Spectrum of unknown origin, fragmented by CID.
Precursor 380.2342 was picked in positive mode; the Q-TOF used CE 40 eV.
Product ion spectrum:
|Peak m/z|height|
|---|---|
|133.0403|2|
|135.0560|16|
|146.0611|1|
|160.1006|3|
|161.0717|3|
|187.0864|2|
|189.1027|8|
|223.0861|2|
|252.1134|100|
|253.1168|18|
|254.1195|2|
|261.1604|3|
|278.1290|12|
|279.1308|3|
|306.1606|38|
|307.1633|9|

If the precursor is [M+H]+, then M = 380.2342 - 1.0073 = 379.2269 Da.
Formula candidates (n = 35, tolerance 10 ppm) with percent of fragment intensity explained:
C23H29N3O2 +2.5 ppm, 86%
C16H26FN9O +6.6 ppm, 86%
C19H25N9 +9.6 ppm, 74%
Rather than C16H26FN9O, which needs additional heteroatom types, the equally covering C23H29N3O2 is selected (+2.5 ppm, RDBE 11).
Proposed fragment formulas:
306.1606 C19H20N3O+, loss of C4H10O
278.1290 C17H16N3O+, loss of C6H14O
252.1134 C15H14N3O+, loss of C8H16O
189.1027 C11H13N2O+, loss of C12H17NO
135.0560 C7H7N2O+, loss of C16H23NO
These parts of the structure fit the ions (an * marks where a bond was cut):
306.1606 *C1CCN(c2ccc(C(=O)N3CCc4ccccc43)cn2)CC1
Identified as 1-{6-[4-(2-methylpropoxy)piperidin-1-yl]pyridine-3-carbonyl}-2,3-dihydro-1H-indole (C23H29N3O2); SMILES: CC(C)COC1CCN(c2ccc(C(=O)N3CCc4ccccc43)cn2)CC1
